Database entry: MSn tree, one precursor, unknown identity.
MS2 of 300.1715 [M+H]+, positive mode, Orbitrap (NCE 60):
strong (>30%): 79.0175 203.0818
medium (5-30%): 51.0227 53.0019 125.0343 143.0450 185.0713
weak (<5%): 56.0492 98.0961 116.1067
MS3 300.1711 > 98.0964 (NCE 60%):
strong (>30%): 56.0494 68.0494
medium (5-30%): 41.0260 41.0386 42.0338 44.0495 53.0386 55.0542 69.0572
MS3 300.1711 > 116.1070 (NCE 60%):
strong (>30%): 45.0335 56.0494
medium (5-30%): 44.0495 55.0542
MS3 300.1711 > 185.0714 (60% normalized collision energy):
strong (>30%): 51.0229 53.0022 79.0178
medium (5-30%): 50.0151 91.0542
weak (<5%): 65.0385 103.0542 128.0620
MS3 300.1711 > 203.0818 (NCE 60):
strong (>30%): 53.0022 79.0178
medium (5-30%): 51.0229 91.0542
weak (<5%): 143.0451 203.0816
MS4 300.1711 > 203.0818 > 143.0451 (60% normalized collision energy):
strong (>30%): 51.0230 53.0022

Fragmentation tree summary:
C17H22N3O2+ -(C11H10N2O2)-> C6H12N+
C17H22N3O2+ -(C11H8N2O)-> C6H14NO+
C17H22N3O2+ -(C6H13NO)-> C11H9N2O+
C17H22N3O2+ -(C6H11N)-> C11H11N2O2+
formula	C17H21N3O2
smiles	CCC1CN(C(=O)c2cc(Cc3ccccc3)[nH]n2)CCO1
